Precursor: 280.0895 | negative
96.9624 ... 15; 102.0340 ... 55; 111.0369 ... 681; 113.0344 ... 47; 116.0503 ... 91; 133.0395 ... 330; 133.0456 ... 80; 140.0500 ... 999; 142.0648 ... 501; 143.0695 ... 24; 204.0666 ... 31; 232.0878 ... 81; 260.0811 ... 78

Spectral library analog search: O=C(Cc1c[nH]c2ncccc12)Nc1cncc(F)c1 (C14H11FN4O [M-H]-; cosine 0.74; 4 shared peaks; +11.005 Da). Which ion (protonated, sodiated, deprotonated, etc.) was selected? [M-H]-. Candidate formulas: C16H12FN3O (+1.2 ppm), C5H15ClF3N7O (-3.9 ppm), C8H19N5O2S2 (-4.4 ppm), C8H16F5N3S (-6.2 ppm), C11H18F2NO3P (-8.8 ppm); 25 CHNOPSFCl formulas within 10 ppm. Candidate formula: C16H12FN3O. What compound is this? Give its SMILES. N#Cc1ccc(C2(C(=O)Nc3ccncc3F)CC2)cc1. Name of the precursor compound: 1-(4-cyanophenyl)-N-(3-fluoropyridin-4-yl)cyclopropane-1-carboxamide. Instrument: Bruker timsTOF Pro 2. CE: 40 eV. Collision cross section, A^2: 164.4.
